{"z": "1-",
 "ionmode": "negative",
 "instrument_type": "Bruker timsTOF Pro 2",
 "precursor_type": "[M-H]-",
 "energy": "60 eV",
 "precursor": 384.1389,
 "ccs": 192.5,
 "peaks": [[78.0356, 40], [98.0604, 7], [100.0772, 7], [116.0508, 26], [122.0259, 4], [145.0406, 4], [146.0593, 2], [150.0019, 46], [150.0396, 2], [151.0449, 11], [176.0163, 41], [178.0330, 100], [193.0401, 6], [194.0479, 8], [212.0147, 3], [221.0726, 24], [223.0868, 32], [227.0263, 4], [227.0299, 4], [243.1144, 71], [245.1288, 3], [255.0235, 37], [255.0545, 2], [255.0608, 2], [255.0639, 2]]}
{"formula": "C20H23N3O3S", "groups": "amide; alcohol; pyridine; pyrrolidine; thiophene", "smiles": "O=C(Nc1sc2c(c1C(=O)N1CCC(CO)C1)CCCC2)c1cccnc1"}
